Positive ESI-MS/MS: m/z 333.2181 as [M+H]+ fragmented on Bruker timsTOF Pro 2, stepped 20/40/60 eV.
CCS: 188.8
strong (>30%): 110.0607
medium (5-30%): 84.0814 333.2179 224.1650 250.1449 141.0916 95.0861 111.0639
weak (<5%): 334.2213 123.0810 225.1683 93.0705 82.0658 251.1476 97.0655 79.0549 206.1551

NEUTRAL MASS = 332.2100
PRECURSOR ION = C19H29N2O3+
FRAGMENTS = 224.1650 C13H22NO2+, 141.0916 C8H13O2+, 110.0607 C6H8NO+, 95.0861 C7H11+, 84.0814 C5H10N+
DIAGNOSTIC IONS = 84.0814 = tetrahydropyridinium (piperidine type)
FORMULA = C19H28N2O3
RDBE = 7
GROUPS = amide; pyridine; piperidine
SMILES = Cc1cnccc1OC1CCN(C(=O)CCC2CCOCC2)CC1
NAME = 1-{4-[(3-methylpyridin-4-yl)oxy]piperidin-1-yl}-3-(oxan-4-yl)propan-1-one
